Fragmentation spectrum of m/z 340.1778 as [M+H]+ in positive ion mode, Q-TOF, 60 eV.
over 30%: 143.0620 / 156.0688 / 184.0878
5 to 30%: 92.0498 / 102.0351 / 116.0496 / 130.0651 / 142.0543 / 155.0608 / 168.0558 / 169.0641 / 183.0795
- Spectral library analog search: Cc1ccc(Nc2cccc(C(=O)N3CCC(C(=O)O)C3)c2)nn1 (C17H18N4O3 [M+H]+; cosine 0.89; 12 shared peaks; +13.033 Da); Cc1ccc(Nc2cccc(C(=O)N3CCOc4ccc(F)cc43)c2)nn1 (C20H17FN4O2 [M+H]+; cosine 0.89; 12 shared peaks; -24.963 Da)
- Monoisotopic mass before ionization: 339.1695
- Which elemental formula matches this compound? C18H21N5O2
- Formula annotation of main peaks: 184.0878 C11H10N3+, 169.0641 C12H9O+, 156.0688 C10H8N2+, 155.0608 C10H7N2+, 143.0620 C9H7N2+, 142.0543 C9H6N2+, 116.0496 C8H6N+, 92.0498 C6H6N+
- Common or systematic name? N-(2-methyl-6-oxopiperidin-3-yl)-3-[(6-methylpyridazin-3-yl)amino]benzamide
- Predicted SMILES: Cc1ccc(Nc2cccc(C(=O)NC3CCC(=O)NC3C)c2)nn1
